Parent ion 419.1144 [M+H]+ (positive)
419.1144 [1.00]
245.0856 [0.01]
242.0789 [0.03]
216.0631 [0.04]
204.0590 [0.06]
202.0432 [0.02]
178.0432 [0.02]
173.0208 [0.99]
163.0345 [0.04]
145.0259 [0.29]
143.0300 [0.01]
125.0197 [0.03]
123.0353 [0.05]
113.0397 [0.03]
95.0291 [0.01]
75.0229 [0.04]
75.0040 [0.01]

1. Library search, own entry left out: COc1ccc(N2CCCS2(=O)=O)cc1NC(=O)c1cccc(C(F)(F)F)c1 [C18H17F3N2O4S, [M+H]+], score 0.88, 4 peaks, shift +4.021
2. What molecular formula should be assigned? C20H17F3N4OS
3. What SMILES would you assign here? O=C(c1ccc(C(F)(F)F)cc1)N1CCN(c2ccc(-c3cccs3)nn2)CC1
4. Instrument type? Orbitrap ID-X, MSn scans merged into one pseudo-MS2
5. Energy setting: merged NCE 15/20/40/45/60
